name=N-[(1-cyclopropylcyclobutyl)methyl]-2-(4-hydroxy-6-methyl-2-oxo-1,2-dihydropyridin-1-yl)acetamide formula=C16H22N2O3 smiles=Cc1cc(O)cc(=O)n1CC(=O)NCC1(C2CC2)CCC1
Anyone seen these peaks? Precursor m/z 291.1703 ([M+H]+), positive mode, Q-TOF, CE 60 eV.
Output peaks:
- 138.0562:301
- 110.0594:581
- 96.0451:263
- 84.0447:999
- 82.0657:194
CCS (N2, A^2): 253.1
